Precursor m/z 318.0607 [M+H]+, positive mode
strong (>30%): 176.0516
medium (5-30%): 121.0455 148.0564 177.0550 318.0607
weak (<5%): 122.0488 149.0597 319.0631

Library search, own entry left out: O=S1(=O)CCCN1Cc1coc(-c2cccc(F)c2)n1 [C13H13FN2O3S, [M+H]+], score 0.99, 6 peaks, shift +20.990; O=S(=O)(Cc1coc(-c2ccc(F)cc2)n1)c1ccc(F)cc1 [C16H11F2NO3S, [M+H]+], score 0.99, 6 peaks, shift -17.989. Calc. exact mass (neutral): 317.0522. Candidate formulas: C16H10ClF2N3 (+0.9 ppm), C16H12FNO3S (+3.9 ppm), C15H15Cl2F2N (-4.9 ppm), C13H8FN5O4 (-8.2 ppm), C9H15ClF2N3O3P (+8.4 ppm); 65 CHNOPSFCl formulas within 10 ppm. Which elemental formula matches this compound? C16H12FNO3S. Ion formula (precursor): C16H13FNO3S+. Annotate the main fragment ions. 176.0516 C10H7FNO+; 148.0564 C9H7FN+. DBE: 11. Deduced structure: O=S(=O)(Cc1coc(-c2ccc(F)cc2)n1)c1ccccc1. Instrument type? Bruker timsTOF Pro 2. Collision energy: 20 eV. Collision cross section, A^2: 168.7.
